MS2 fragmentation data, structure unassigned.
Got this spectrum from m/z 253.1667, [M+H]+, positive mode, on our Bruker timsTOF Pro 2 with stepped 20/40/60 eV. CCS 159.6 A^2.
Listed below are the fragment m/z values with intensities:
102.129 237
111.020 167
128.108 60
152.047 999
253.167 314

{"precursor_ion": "C12H21N4O2+", "formula": "C12H20N4O2", "smiles": "CCN(CC(C)C)C(=O)Nc1cc(OC)ncn1"}
